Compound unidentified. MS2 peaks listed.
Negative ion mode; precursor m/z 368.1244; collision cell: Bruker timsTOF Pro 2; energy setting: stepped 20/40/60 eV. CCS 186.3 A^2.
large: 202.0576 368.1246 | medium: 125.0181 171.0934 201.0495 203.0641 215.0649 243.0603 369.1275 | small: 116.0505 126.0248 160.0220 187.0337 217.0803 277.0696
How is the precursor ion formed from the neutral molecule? [M-H]-
Calc. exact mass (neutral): 369.1311
Give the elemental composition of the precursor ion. C20H19FN3OS-
What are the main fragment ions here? 243.0603 C13H11N2OS-; 215.0649 C12H11N2S-; 202.0576 C11H10N2S-; 201.0495 C11H9N2S-; 125.0181 C5H5N2S-
Neutral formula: C20H20FN3OS
Number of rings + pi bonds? 12
Predicted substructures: amide; thioether; benzene ring; imidazole; aryl fluoride
Q: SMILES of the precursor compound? C(NC(=O)CSc1nc(Cc2ccccc2)c(C)[nH]1)c1ccccc1F
Name: 2-[(4-benzyl-5-methyl-1H-imidazol-2-yl)sulfanyl]-N-[(2-fluorophenyl)methyl]acetamide
